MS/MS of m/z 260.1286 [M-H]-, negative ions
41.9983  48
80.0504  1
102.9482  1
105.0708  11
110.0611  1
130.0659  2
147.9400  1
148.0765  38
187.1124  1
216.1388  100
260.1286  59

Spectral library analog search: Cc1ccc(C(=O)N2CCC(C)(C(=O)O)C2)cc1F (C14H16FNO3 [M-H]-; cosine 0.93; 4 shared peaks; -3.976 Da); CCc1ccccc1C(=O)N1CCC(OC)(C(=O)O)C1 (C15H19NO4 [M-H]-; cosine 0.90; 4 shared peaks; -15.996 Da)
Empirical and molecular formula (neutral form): C15H19NO3
Assign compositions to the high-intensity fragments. 216.1388 C14H18NO-; 148.0765 C9H10NO-; 105.0708 C8H9-; 41.9983 CNO-
So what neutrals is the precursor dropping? CO2 (carbon dioxide) to 216.1388
Connectivity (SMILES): Cc1cc(C)cc(C(=O)N2CCCC(C(=O)O)C2)c1
Instrument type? Orbitrap ID-X, MSn scans merged into one pseudo-MS2
Energy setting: NCE 20/30/40/60 merged
